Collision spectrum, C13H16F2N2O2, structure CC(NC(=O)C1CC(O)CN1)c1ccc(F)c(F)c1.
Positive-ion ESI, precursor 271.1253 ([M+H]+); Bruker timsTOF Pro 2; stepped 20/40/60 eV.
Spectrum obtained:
68.051(73) (C4H6N+)
75.024(40)
86.061(999) (C4H8NO+)
91.055(45)
95.030(26)
101.040(240)
115.036(49) (C6H5F2+)
121.046(110)
129.046(23)
131.083(224) (C5H11N2O2+)
139.036(28) (C8H5F2+)
141.052(803) (C8H7F2+)
271.126(201) (C13H17F2N2O2+)
Ion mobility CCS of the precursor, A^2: 166.4
